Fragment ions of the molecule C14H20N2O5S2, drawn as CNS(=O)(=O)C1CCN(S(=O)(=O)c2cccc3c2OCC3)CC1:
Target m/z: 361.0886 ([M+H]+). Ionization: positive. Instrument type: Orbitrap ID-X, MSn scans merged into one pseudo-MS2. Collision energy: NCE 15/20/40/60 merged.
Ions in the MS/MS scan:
over 30%: 91.0541 [C7H7+] 119.0490 [C8H7O+] 266.0848 [C13H16NO3S+] 183.0111 [C8H7O3S+] 212.0378 [C9H10NO3S+] | 5 to 30%: 201.0217 65.0385 [C5H5+] 330.0467 [C13H16NO5S2+] 135.0440 361.0888 [C14H21N2O5S2+] 84.0807 [C5H10N+] 147.0552 82.0650 [C5H8N+] | up to 5%: 107.0490 [C7H7O+]
